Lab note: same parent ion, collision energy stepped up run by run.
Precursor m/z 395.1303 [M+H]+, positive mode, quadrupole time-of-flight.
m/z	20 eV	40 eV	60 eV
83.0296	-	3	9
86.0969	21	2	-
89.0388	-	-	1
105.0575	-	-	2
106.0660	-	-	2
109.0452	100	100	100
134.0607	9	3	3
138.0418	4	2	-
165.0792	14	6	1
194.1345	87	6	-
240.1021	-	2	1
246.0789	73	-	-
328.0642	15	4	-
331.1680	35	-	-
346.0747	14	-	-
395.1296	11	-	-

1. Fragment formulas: 109.0452 C7H6F+, 86.0969 C5H12N+
2. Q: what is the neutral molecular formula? C16H19FN6O3S
3. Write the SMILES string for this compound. CC(C)CC(NS(=O)(=O)Cc1ccccc1F)c1nc(-c2nnc[nH]2)no1
